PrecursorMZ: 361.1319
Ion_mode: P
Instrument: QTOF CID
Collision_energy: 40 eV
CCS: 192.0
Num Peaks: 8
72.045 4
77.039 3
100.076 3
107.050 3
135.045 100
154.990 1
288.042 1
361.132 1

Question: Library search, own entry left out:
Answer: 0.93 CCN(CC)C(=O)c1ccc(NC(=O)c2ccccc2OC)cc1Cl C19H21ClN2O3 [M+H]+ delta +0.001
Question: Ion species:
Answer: [M+H]+
Question: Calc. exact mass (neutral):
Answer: 360.1241
Question: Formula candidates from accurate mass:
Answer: C18H13FN8 (-0.3 ppm), C19H21ClN2O3 (+1.5 ppm), C17H23ClF2N2S (+2.1 ppm), C17H17F5N2O (-4.1 ppm), C11H26FN4O2PS2 (+7.6 ppm); 99 CHNOPSFCl formulas within 10 ppm
Question: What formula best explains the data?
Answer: C19H21ClN2O3
Question: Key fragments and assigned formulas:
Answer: 135.045 C8H7O2+; 107.050 C7H7O+; 100.076 C5H10NO+; 72.045 C3H6NO+
Question: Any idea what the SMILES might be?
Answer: CCN(CC)C(=O)c1ccc(NC(=O)c2ccc(OC)cc2)cc1Cl
Question: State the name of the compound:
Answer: 2-chloro-N,N-diethyl-4-(4-methoxybenzamido)benzamide
